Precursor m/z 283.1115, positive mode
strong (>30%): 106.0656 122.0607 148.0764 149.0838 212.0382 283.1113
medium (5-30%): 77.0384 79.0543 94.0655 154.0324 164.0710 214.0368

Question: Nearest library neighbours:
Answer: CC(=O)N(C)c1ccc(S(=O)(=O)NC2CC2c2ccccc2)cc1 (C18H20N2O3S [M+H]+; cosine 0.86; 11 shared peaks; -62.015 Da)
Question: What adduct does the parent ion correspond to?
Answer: [M+H]+
Question: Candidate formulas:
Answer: C13H18N2O3S (+1.5 ppm), C7H19N6O2PS (+5.1 ppm), C13H21ClF2S (+7.7 ppm); 31 CHNOPSFCl formulas within 10 ppm
Question: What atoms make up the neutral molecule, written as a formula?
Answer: C13H18N2O3S
Question: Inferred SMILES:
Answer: CC(=O)N(C)c1ccc(S(=O)(=O)NC2(C)CC2)cc1
Question: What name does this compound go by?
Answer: N-methyl-N-{4-[(1-methylcyclopropyl)sulfamoyl]phenyl}acetamide
Question: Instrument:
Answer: Bruker timsTOF Pro 2
Question: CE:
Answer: stepped 20/40/60 eV
Question: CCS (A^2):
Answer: 170.9
